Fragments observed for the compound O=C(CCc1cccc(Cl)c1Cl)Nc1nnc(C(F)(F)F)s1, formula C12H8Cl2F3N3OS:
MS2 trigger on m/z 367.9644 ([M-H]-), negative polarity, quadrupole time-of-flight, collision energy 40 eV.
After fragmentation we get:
large, above 30% of base peak	109.0018, 167.9855 [C3HF3N3S-], 240.9941
medium, 5-30%	191.9851 [C5HF3N3S-], 205.0174, 367.9651 [C12H7Cl2F3N3OS-]
small, below 5%	112.9678, 178.0059 [C9H5ClNO-], 331.9859 [C12H6ClF3N3OS-]
Collision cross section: 174.1
